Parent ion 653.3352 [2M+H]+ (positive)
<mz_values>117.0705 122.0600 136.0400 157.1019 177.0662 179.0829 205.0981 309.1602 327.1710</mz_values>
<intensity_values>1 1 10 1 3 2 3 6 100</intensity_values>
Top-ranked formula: C19H22N2O3. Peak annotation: 327.1710 C19H23N2O3+; 309.1602 C19H21N2O2+; 177.0662 C9H9N2O2+; 136.0400 C7H6NO2+. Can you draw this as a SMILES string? C1(c2ccccc2)CCN(C(=O)c2ccn(C)c(=O)c2)CC1CO. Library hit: 4-[(3R,4R)-3-(hydroxymethyl)-4-phenylpiperidine-1-carbonyl]-1-methyl-1,2-dihydropyridin-2-one. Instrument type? Bruker timsTOF Pro 2. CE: stepped 20/40/60 eV. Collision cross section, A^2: 249.9.
